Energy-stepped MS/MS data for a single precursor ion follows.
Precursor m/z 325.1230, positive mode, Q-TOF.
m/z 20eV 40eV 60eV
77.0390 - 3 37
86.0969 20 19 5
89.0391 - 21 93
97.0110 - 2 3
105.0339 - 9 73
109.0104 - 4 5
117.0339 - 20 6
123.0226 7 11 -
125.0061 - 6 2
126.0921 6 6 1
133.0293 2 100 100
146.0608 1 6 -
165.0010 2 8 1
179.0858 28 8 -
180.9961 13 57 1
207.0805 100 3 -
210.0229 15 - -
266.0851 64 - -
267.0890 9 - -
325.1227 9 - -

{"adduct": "[M+H]+", "fragments": "266.0851 C13H16NO3S+, 210.0229 C9H8NO3S+, 180.9961 C8H5O3S+, 123.0226 C2H7N2O2S+, 117.0339 C8H5O+, 89.0391 C7H5+, 86.0969 C5H12N+, 77.0390 C6H5+", "formula": "C15H20N2O4S", "smiles": "CNC(=O)C(CC(C)C)NS(=O)(=O)c1cc2ccccc2o1", "name": "2-(1-benzofuran-2-sulfonamido)-N,4-dimethylpentanamide"}
